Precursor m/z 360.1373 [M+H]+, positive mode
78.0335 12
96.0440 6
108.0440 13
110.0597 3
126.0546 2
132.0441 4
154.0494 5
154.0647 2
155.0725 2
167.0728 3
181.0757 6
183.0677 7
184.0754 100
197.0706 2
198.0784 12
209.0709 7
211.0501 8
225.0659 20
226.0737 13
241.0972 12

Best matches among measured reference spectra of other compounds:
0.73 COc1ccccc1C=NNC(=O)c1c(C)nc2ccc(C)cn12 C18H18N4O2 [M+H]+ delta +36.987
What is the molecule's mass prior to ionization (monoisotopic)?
359.1304
What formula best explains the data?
C18H21N3O3S
Fragmentation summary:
241.0972 C14H13N2O2+, 226.0737 C13H10N2O2+, 225.0659 C13H9N2O2+, 211.0501 C12H7N2O2+, 209.0709 C13H9N2O+, 198.0784 C12H10N2O+, 108.0440 C6H6NO+, 78.0335 C5H4N+
Assigned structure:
COc1cccnc1C(=O)Nc1cccc(CN=S2(=O)CCCC2)c1
Which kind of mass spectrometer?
Orbitrap ID-X
Energy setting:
NCE 60
